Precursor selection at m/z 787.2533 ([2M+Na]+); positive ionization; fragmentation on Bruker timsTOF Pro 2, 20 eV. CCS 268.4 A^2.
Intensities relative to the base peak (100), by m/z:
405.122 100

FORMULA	C24H18N2O3
